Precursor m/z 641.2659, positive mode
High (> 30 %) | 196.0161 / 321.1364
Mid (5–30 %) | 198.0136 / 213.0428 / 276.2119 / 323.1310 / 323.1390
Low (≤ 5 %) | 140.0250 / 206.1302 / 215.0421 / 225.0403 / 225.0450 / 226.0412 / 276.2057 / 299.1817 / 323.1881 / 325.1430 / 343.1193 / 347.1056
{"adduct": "[2M+H]+", "neutral_mass": "320.1292", "formula": "C17H21ClN2O2", "fragments": "321.1364 C17H22ClN2O2+; 213.0428 C9H10ClN2O2+; 196.0161 C9H7ClNO2+", "smiles": "CC(=O)Nc1ccc(Cl)c(C(=O)NCCC2=CCCCC2)c1", "name": "2-chloro-N-[2-(cyclohex-1-en-1-yl)ethyl]-5-acetamidobenzamide", "instrument": "Bruker timsTOF Pro 2", "collision_energy": "20/40/60 eV combined", "ccs": "247.6"}
